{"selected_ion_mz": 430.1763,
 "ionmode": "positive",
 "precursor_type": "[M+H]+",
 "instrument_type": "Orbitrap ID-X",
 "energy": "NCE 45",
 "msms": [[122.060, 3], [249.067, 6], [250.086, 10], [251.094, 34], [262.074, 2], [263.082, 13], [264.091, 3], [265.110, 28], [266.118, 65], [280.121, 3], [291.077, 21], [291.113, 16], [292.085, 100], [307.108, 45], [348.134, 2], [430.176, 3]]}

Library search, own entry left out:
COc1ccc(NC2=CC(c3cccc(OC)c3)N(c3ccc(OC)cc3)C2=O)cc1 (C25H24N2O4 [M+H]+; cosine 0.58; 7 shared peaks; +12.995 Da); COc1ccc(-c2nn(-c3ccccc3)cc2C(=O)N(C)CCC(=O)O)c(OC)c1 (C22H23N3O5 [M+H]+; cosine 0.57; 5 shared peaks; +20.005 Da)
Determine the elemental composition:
C25H23N3O4
Annotate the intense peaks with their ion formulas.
307.108 C18H15N2O3+; 292.085 C17H12N2O3+; 291.113 C18H15N2O2+; 291.077 C17H11N2O3+; 266.118 C17H16NO2+; 265.110 C17H15NO2+; 263.082 C16H11N2O2+; 251.094 C16H13NO2+
Substructure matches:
amide; methoxy; benzene ring; pyridine; furan
Give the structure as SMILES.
COc1ccc(-c2cc(C(=O)NN=C(C)c3ccc(C)o3)c3ccccc3n2)c(OC)c1
